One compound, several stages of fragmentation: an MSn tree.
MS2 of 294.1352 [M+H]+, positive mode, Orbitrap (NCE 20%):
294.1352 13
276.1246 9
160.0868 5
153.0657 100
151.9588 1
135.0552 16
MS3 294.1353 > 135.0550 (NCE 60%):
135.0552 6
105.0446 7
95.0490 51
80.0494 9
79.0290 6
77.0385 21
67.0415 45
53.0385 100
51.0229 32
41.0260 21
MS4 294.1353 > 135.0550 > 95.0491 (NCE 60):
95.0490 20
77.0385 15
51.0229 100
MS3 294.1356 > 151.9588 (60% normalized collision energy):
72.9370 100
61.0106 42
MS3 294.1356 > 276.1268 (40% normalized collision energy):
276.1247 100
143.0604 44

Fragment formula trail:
C16H16N5O+ -(C9H9N3)-> C7H7N2O+ -(CN2)-> C6H7O+
{"formula": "C16H15N5O", "smiles": "O=C(Nc1cccc(-c2ccn[nH]2)c1)c1n[nH]c2c1CCC2"}
